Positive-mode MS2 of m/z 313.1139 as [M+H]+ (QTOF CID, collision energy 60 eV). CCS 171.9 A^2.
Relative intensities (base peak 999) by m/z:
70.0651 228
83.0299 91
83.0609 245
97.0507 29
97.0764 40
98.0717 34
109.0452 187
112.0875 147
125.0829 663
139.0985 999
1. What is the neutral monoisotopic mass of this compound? 312.1056
2. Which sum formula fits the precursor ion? C13H18FN4O2S+
3. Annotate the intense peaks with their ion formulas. 112.0875 C5H10N3+, 109.0452 C7H6F+
4. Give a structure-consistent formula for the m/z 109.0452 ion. C7H6F+
5. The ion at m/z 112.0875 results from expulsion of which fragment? C8H8FNO2S
6. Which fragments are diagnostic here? 109.0452 = fluorobenzyl
7. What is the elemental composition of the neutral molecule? C13H17FN4O2S
8. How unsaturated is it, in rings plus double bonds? 7
9. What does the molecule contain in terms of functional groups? aniline nitrogen; sulfonamide; benzene ring; aryl fluoride
10. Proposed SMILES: Cc1cc(S(=O)(=O)Nc2nc(C(C)C)nn2C)ccc1F
11. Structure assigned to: 4-fluoro-3-methyl-N-[1-methyl-3-(propan-2-yl)-1H-1,2,4-triazol-5-yl]benzene-1-sulfonamide
